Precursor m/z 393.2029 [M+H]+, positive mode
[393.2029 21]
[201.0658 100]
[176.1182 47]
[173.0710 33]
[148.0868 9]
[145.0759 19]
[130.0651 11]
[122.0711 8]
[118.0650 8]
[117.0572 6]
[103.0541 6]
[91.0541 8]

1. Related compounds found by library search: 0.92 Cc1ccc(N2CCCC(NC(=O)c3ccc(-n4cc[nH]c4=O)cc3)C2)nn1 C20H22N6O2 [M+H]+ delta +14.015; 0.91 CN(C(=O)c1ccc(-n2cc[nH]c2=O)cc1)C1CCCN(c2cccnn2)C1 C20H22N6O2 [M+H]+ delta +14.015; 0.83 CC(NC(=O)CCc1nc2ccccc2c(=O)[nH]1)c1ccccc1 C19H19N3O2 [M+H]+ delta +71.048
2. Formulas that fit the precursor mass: C21H24N6O2 (-1.1 ppm), C23H27F3O2 (-1.8 ppm), C14H29FN8S2 (+4.0 ppm), C18H30F6S (-4.1 ppm), C13H31ClF2N6OS (+5.0 ppm); 49 CHNOPSFCl formulas within 5 ppm
3. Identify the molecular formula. C21H24N6O2
4. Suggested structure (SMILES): Cc1ccc(N2CCCC(NC(=O)c3ccc(-n4c(C)c[nH]c4=O)cc3)C2)nn1
5. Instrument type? Orbitrap ID-X, MSn scans merged into one pseudo-MS2
6. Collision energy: NCE 20/40/45/60 merged
